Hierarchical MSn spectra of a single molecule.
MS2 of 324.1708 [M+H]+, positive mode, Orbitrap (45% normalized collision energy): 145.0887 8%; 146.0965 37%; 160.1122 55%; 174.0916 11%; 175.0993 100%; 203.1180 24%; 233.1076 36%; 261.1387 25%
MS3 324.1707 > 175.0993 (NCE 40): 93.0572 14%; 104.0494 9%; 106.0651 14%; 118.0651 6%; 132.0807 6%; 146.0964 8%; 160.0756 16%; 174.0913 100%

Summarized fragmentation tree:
C19H22N3O2+ -(C8H9N2O)-> C11H13NO+
Formula	C19H21N3O2
Smiles	Cc1ccc(NC2CCCN(c3ccccc3)C2=O)cc1C(N)=O
